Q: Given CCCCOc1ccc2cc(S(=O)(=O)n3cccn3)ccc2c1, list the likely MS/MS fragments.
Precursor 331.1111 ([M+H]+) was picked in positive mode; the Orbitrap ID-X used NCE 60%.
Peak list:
{"peaks": [[171.0549, 100], [161.0592, 71], [159.0436, 29], [157.0642, 3], [143.0488, 12], [142.0414, 2, "C10H6O+"], [131.0487, 37], [129.0693, 4, "C10H9+"], [115.0538, 45, "C9H7+"], [57.0695, 13, "C4H9+"], [55.0539, 2, "C4H7+"]]}
